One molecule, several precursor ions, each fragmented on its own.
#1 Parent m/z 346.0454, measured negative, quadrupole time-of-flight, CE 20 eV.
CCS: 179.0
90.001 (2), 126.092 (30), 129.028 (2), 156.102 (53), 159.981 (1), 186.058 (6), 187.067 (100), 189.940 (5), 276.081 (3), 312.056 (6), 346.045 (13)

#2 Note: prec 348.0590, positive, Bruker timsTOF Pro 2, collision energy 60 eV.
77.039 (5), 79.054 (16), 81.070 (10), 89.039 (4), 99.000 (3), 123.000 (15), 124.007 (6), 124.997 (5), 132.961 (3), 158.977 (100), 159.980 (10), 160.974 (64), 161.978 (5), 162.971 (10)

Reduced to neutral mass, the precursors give 347.0527 from 346.0454 as [M-H]-; 347.0517 from 348.0590 as [M+H]+.
Question: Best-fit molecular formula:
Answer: C15H19Cl2NO2S
Question: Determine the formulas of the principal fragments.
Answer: from the [M+H]+ precursor, 158.977 C7H5Cl2+, 124.007 C7H5Cl+, 123.000 C7H4Cl+, 81.070 C6H9+, 79.054 C6H7+
Question: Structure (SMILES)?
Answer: O=C(CSCc1ccc(Cl)cc1Cl)NC1(CCO)CCC1
